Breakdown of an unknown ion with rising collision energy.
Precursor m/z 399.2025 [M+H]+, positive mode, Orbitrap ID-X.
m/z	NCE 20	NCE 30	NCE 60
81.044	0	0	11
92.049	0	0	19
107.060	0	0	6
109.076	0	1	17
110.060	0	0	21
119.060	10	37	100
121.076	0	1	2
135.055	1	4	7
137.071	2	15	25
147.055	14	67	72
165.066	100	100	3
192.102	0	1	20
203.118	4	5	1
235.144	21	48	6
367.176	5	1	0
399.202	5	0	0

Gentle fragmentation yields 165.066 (C8H9N2O2+) as the main ion, while stronger fragmentation makes 119.060 (C7H7N2+) the main ion.
Major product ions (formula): 235.144 C13H19N2O2+; 192.102 C11H14NO2+; 165.066 C8H9N2O2+; 147.055 C8H7N2O+; 137.071 C7H9N2O+; 119.060 C7H7N2+; 110.060 C6H8NO+; 109.076 C6H9N2+
Identify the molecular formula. C21H26N4O4
Best-matching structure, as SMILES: COC(=O)c1ccc(N2CCN(C(=O)c3cn[nH]c3C3CCCO3)C(C)C2)cc1
